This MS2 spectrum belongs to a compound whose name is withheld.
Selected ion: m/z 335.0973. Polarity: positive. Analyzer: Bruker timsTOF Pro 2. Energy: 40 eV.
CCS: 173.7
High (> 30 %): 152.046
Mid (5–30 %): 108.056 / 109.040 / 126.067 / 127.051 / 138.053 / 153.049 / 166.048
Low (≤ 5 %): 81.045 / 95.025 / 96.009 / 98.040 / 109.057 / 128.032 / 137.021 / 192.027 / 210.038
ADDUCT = [M+H]+
FORMULA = C12H13F3N4O4
SMILES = COc1nccc(NC(=O)N2CC(C(=O)O)C(C(F)(F)F)C2)n1
